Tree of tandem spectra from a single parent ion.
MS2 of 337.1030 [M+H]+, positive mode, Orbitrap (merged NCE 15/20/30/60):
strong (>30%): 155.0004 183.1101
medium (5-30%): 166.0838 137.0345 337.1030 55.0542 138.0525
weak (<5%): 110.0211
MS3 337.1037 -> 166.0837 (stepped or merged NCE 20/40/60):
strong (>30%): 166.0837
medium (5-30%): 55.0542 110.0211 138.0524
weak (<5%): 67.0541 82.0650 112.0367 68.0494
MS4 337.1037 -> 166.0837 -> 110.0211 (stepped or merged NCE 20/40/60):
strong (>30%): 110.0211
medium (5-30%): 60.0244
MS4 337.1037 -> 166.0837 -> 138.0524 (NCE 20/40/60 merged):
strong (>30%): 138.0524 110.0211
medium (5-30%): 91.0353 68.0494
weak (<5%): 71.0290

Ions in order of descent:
C13H17ClF3N4O+ -(C6H6ClN3O)-> C7H11F3N+ -(C4H8)-> C3H3F3N+
C13H17ClF3N4O+ -(C6H6ClN3O)-> C7H11F3N+ -(C2H4)-> C5H7F3N+
Q: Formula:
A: C13H16ClF3N4O
Q: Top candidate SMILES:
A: O=C(NCC1CCN(CC(F)(F)F)C1)Nc1cncc(Cl)c1
